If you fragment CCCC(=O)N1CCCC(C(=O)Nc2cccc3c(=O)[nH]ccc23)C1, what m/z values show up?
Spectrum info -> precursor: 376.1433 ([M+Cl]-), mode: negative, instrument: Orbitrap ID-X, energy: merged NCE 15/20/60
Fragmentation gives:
MZ 86.0606 INT 3 C4H8NO-
MZ 112.0762 INT 6 C6H10NO-
MZ 159.0557 INT 50 C9H7N2O-
MZ 171.0554 INT 3
MZ 270.1243 INT 23 C15H16N3O2-
MZ 340.1667 INT 100 C19H22N3O3-
